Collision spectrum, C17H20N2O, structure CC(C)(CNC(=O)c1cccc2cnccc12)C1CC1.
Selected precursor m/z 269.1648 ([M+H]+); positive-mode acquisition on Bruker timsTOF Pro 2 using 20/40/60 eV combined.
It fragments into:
mz 269.166 abund 100; mz 185.071 abund 8; mz 173.071 abund 7; mz 158.061 abund 11; mz 129.058 abund 100; mz 128.050 abund 6; mz 103.054 abund 3; mz 102.046 abund 5
Collision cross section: 171.7
